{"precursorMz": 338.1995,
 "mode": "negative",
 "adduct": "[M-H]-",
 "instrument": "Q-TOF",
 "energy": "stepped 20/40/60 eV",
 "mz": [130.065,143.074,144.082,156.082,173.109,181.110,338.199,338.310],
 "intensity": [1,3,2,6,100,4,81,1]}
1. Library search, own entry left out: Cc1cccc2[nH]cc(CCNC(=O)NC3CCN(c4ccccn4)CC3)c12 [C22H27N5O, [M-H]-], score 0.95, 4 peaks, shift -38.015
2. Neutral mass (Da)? 339.2059
3. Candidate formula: C19H25N5O
4. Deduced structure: N(C(=O)NCCc1c[nH]c2c(C)cccc12)C(C)c1cn(C)nc1C
